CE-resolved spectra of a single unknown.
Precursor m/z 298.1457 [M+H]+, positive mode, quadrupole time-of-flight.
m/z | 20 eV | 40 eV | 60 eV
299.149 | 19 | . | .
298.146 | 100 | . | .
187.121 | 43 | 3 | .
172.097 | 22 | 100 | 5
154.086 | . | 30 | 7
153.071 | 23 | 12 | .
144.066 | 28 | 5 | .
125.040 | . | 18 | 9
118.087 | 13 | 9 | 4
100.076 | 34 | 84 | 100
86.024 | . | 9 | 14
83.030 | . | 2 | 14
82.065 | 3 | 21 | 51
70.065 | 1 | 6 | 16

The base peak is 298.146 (C15H21FNO4+) when the collision energy is low and 100.076 (C5H10NO+) when it is high.
fragments	187.121 C9H17NO3+, 172.097 C8H14NO3+, 154.086 C8H12NO2+, 153.071 C9H10FO+, 144.066 C6H10NO3+, 125.040 C7H6FO+, 118.087 C5H12NO2+, 100.076 C5H10NO+
formula	C15H20FNO4
smiles	CCC(Oc1ccccc1F)C(=O)N1CCC(O)(CO)C1
